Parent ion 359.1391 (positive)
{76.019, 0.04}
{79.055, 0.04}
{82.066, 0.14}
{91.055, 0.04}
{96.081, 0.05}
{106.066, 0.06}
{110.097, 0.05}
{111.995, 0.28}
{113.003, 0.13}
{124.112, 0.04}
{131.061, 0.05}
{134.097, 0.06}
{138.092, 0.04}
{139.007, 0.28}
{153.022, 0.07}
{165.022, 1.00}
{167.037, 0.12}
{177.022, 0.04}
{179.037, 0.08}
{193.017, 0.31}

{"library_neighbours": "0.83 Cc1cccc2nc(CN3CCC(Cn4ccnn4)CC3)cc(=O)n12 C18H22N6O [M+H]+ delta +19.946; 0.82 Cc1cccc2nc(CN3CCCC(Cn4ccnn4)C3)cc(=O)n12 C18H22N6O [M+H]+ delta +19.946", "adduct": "[M+H]+", "candidate_formulas": "C14H22N4O5S (+2.0 ppm), C17H19ClN6O (+2.6 ppm), C14H27FO5S2 (+9.6 ppm); 92 CHNOPSFCl formulas within 10 ppm", "formula": "C17H19ClN6O", "fragments": "193.017 C9H6ClN2O+, 167.037 C8H8ClN2+, 165.022 C8H6ClN2+, 153.022 C7H6ClN2+, 131.061 C8H7N2+, 110.097 C7H12N+, 96.081 C6H10N+, 82.066 C5H8N+", "groups": "tertiary amine, pyridine, piperidine, pyrimidine, aryl chloride", "name": "7-chloro-2-({4-[(1H-1,2,3-triazol-1-yl)methyl]piperidin-1-yl}methyl)-4H-pyrido[1,2-a]pyrimidin-4-one", "smiles": "C1CC(Cn2ccnn2)CCN1Cc1cc(=O)n2cc(Cl)ccc2n1", "instrument": "Bruker timsTOF Pro 2", "collision_energy": "60 eV", "ccs": "183.6"}
